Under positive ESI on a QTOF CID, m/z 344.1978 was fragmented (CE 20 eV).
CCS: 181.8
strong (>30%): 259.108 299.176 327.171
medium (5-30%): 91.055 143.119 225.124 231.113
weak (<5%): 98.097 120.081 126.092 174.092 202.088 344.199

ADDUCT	[M+H]+
FORMULA	C19H25N3O3
SMILES	NC(=O)CN(C(=O)C1CC(=O)N(Cc2ccccc2)C1)C1CCCC1
NAME	2-[1-(1-benzyl-5-oxopyrrolidin-3-yl)-N-cyclopentylformamido]acetamide
